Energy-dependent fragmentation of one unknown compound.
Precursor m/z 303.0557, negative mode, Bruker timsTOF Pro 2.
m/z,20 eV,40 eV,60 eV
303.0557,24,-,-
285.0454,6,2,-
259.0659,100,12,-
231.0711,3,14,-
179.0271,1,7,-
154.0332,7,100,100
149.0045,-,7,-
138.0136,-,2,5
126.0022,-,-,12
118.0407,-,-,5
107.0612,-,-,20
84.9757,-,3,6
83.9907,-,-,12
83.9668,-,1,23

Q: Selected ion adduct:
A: [M-H]-
Q: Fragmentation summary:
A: 259.0659 C12H11N4OS-, 231.0711 C11H11N4S-, 83.9907 C3H2NS-
Q: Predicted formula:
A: C13H12N4O3S
Q: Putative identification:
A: 1-[2-(pyrazin-2-yl)-1,3-thiazole-4-carbonyl]pyrrolidine-2-carboxylic acid
Q: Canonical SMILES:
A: O=C(O)C1CCCN1C(=O)c1csc(-c2cnccn2)n1
